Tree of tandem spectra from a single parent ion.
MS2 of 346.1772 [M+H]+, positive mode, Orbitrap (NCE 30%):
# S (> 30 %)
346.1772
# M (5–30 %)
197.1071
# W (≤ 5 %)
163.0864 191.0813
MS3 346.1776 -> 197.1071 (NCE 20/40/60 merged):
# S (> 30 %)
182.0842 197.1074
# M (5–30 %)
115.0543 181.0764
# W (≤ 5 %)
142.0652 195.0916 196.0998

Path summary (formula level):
C19H20N7+ -(C6H7N5)-> C13H13N2+
1. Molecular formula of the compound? C19H19N7
2. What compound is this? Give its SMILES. Cc1cc(N(C)C2CN(c3ccc4nncn4n3)C2)c2ccccc2n1
